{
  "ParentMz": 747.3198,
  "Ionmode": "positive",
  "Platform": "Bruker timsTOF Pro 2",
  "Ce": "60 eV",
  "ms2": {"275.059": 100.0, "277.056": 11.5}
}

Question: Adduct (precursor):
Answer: [2M+H]+
Question: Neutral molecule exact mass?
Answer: 373.1557
Question: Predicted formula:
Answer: C20H24ClN3O2
Question: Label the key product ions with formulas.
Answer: 275.059 C14H12ClN2O2+
Question: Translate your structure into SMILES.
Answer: CC1CCCCN1C(=O)c1ccc(NCc2ccn(C)c(=O)c2)cc1Cl
